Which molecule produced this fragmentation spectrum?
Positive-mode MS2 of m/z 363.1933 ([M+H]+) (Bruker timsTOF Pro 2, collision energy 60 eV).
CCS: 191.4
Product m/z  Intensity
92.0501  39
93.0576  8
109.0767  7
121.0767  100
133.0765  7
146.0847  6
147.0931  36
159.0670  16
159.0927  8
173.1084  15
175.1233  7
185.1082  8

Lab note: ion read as [M+H]+, so M = 363.1933 - 1.0073 = 362.1860 Da.
Exam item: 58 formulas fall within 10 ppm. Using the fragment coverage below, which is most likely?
C20H22N6O +1.4 ppm, 100%
C17H23FN6O2 -1.7 ppm, 100%
C18H27N4O2P -3.1 ppm, 100%
Tie-break: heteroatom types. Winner C20H22N6O (+1.4 ppm, RDBE 13); runner-up C17H23FN6O2 needs more element kinds.
Fragment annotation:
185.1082 C12H13N2+, loss of C8H10N4O
175.1233 C11H15N2+, loss of C9H8N4O
173.1084 C11H13N2+, loss of C9H10N4O
159.0927 C10H11N2+, loss of C10H12N4O
159.0670 C8H7N4+, loss of C12H16N2O
147.0931 C9H11N2+, loss of C11H12N4O
121.0767 C7H9N2+, loss of C13H14N4O
93.0576 C6H7N+, loss of C14H16N5O
92.0501 C6H6N+, loss of C14H17N5O
It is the C20H22N6O compound drawn as N(C(=O)C1CCN(c2ccc(C)cn2)CC1)c1ccc(-c2nnc[nH]2)cc1.
